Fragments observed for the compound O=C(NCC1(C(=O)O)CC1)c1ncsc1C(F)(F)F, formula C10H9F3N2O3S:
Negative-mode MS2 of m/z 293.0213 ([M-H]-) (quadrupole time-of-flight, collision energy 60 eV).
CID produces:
81.975/0.57 = C3NS-
88.000/0.36
119.972/0.02
124.968/1.00
131.972/0.03 = C4F2NS-
151.978/0.90 = C4HF3NS-
